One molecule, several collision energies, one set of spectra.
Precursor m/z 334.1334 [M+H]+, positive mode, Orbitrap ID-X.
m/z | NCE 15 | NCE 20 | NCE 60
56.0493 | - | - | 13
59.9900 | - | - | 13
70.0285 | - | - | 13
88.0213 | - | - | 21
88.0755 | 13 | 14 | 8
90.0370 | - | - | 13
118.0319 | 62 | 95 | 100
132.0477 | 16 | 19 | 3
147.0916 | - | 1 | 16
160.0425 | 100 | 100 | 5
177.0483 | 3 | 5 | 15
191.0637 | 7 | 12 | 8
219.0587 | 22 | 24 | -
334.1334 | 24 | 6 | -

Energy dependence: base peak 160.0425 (C6H10NO2S+) at low CE -> 118.0319 (C4H8NOS+) at high CE.
FORMULA	C15H19N5O2S
SMILES	Cc1cccc(C)c1-n1nnnc1SCC(=O)N1CCOCC1
